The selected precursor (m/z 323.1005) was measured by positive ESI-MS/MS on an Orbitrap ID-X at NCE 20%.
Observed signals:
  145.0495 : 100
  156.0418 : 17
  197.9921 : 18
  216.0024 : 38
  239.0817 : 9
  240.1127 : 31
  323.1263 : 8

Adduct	[M+Na]+
Candidate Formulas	C16H16N2O4 (+0.9 ppm), C11H19F3N2O2S (-2.2 ppm), C13H17FN2O5 (-2.9 ppm), C9H13F5N6 (-3.0 ppm); 20 CHNOPSFCl formulas within 5 ppm
Formula	C16H16N2O4
Fragments	239.0817 C14H11N2O2+; 156.0418 C8H7NNaO+
Groups	methoxy, benzene ring
Smiles	COc1ccc(C=NOC(=O)Nc2ccccc2OC)cc1
